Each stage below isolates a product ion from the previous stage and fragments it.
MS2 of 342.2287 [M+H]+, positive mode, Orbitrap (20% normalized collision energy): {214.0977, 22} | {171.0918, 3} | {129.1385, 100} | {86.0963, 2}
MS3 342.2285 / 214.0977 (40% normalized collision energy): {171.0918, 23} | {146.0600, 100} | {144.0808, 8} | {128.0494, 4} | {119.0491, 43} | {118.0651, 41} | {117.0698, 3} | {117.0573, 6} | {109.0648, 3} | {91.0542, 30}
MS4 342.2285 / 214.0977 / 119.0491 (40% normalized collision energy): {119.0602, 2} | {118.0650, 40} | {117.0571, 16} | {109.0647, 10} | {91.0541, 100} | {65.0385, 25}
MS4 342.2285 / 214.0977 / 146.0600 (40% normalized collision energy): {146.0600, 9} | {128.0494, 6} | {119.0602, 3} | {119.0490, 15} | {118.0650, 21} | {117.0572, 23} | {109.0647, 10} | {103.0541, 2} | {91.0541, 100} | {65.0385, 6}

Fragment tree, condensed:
C19H28N5O+, minus C7H16N2 gives C12H12N3O+, minus C4H5N3 gives C8H7O+
C19H28N5O+, minus C7H16N2 gives C12H12N3O+, minus C3H4N2 gives C9H8NO+
Which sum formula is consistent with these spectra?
C19H27N5O
Best-matching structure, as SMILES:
CC1(C)CN(C(=O)NCc2ccccc2Cn2cccn2)CCCN1
